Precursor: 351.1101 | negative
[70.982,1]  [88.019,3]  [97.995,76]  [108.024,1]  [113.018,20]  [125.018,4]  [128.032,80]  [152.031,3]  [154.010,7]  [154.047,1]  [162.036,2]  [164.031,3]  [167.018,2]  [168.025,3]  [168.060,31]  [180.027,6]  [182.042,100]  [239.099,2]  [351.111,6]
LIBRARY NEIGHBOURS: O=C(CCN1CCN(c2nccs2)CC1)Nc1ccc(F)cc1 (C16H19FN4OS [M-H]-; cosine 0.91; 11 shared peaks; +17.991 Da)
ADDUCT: [M-H]-
FORMULA: C16H18F2N4OS
GROUPS: amide; tertiary amine; benzene ring; piperazine; thiazole; aryl fluoride
SMILES: O=C(CCN1CCN(c2nccs2)CC1)Nc1ccc(F)c(F)c1
INSTRUMENT: Bruker timsTOF Pro 2
COLLISION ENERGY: 40 eV
CCS: 186.4
